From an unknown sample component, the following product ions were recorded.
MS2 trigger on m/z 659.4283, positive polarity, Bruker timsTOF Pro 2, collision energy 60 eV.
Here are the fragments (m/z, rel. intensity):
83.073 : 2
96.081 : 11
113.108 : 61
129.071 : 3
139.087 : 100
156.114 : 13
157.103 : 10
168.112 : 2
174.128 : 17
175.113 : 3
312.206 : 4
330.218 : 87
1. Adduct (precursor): [2M+H]+
2. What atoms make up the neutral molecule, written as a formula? C19H27N3O2
3. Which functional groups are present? secondary amine, urea, benzene ring, piperidine, piperazine
4. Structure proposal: CCC1(CNC(=O)N2CC3CCC2CN3)OCCc2ccccc21
5. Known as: N-[(1-ethyl-3,4-dihydro-1H-2-benzopyran-1-yl)methyl]-2,5-diazabicyclo[2.2.2]octane-2-carboxamide
